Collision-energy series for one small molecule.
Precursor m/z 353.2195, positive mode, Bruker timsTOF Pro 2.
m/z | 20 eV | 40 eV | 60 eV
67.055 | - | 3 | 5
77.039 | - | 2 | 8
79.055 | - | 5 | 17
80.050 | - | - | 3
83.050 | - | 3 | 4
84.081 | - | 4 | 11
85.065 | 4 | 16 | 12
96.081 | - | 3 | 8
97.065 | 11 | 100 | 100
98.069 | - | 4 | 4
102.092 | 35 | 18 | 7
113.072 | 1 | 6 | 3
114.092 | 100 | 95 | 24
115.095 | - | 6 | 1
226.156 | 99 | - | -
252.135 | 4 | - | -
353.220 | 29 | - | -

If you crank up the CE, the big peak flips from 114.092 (C6H12NO+) to 97.065 (C6H9O+).
adduct	[M+H]+
fragments	226.156 C11H20N3O2+; 114.092 C6H12NO+; 102.092 C5H12NO+; 97.065 C6H9O+; 85.065 C5H9O+; 84.081 C5H10N+; 79.055 C6H7+
formula	C17H28N4O4
smiles	CC(C)c1noc(C(NC(=O)NCC2CCCO2)C2CCOCC2)n1
